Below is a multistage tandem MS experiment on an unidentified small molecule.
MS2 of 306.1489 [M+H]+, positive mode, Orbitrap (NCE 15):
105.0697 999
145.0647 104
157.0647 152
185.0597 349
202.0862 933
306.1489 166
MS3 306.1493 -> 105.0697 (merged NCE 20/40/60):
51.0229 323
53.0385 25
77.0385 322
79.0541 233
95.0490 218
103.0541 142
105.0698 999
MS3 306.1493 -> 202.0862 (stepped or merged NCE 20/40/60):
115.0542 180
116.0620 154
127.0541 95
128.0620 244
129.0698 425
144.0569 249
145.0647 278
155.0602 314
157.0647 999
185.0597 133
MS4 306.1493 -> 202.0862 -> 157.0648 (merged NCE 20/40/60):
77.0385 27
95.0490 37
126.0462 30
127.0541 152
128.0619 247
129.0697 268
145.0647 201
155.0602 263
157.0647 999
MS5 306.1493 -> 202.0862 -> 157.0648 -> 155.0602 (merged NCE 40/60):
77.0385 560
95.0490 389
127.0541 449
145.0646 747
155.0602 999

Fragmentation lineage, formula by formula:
C20H20NO2+ -(C12H11NO2)-> C8H9+
C20H20NO2+ -(C8H8)-> C12H12NO2+ -(CH3NO)-> C11H9O+
Formula: C20H19NO2
Smiles: CC(NC(=O)COc1cccc2ccccc12)c1ccccc1
